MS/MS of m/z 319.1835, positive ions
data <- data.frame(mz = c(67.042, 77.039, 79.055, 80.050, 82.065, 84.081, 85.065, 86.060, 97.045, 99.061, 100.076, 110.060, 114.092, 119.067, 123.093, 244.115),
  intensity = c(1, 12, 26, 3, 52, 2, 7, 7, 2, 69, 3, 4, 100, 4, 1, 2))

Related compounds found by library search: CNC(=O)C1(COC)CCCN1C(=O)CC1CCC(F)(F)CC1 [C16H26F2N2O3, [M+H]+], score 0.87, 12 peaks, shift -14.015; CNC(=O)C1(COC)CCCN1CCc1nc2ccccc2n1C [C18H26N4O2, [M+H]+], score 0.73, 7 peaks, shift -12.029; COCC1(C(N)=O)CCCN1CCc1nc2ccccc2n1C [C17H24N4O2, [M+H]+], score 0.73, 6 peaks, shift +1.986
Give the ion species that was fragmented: [M+H]+
Candidate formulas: C17H28ClFO2 (+0.1 ppm), C16H28FO3P (+0.7 ppm), C15H24F2N2O3 (+2.3 ppm); 27 CHNOPSFCl formulas within 10 ppm
Which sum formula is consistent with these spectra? C15H24F2N2O3
What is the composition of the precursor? C15H25F2N2O3+
Anyone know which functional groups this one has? amide, methoxy, pyrrolidine
Can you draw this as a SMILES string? C1CC(C(=O)N2CCCC2(COC)C(=O)NC)CCC1(F)F
Instrument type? Bruker timsTOF Pro 2
Which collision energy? 60 eV
CCS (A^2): 172.8
